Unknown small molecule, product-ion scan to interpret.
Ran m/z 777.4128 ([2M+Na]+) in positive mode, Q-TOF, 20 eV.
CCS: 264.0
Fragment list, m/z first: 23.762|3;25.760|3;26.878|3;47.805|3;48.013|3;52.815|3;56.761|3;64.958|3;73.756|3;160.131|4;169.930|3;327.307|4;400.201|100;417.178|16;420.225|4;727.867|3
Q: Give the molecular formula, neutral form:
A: C23H27N3O2
Q: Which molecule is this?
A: N-{1-[2-(4-phenyl-2,3-dihydro-1H-indol-1-yl)acetyl]piperidin-3-yl}acetamide
Q: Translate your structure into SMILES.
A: CC(=O)NC1CCCN(C(=O)CN2CCc3c(-c4ccccc4)cccc32)C1
